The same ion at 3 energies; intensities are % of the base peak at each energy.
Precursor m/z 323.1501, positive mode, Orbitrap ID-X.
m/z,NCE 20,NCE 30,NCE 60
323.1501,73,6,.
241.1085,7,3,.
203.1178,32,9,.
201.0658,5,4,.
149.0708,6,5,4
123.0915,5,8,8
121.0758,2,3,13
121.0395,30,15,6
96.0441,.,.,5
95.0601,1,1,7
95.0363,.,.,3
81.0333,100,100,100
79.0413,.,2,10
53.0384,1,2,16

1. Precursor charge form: [M+H]+
2. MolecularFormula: C18H18N4O2
3. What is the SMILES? Cn1nc2c(c1C(=O)N(Cc1ccco1)c1ccccn1)CCC2
